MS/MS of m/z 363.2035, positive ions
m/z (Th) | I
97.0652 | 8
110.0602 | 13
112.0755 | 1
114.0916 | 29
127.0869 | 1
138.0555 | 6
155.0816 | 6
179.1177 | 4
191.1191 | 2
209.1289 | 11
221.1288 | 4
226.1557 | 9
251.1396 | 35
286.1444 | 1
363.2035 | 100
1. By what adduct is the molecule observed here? [M+H]+
2. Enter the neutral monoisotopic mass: 362.1954
3. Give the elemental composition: C18H26N4O4
4. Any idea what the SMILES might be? Cc1noc(C)c1CC(=O)NC(c1nc(C(C)C)no1)C1CCOCC1
5. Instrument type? Bruker timsTOF Pro 2
6. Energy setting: 20 eV
7. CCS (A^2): 186.7
